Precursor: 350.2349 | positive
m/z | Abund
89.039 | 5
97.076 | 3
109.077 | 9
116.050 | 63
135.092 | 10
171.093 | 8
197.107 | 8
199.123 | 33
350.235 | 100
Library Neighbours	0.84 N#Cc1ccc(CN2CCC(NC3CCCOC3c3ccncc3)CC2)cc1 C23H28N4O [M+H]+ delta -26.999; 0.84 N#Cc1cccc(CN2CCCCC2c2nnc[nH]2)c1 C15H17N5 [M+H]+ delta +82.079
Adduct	[M+H]+
Candidate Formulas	C21H27N5 (+2.8 ppm), C17H35NO4S (-3.0 ppm), C18H31N5S (-6.9 ppm), C18H33F2NOS (+7.2 ppm), C14H32N5O3P (+9.6 ppm); 17 CHNOPSFCl formulas within 10 ppm
Formula	C21H27N5
Fragments	199.123 C13H15N2+; 197.107 C13H13N2+; 135.092 C8H11N2+; 116.050 C8H6N+; 109.077 C6H9N2+
Smiles	Cc1cn2c(n1)CCC(NC1CCN(Cc3ccc(C#N)cc3)CC1)C2
Instrument	Bruker timsTOF Pro 2
Collision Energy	20/40/60 eV combined
Ccs	182.7
